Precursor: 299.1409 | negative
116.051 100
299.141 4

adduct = [M-H]-
formula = C17H20N2O3
fragments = 116.051 C8H6N-
rdbe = 9
smiles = N#Cc1cccc(CC(=O)NC2CC(O)C23CCOCC3)c1
instrument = Bruker timsTOF Pro 2
collision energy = 20/40/60 eV combined
ccs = 173.8
